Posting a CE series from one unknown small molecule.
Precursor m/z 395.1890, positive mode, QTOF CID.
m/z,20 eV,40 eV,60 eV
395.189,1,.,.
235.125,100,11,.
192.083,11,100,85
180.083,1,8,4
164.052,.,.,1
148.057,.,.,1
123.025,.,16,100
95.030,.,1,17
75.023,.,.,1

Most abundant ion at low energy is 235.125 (C13H16FN2O+); at high energy it is 123.025 (C7H4FO+).
ADDUCT: [M+H]+
FORMULA: C22H23FN4O2
SMILES: O=C(c1ccc(F)cc1)N1CCCN(CCc2nc3ccccc3c(=O)[nH]2)CC1
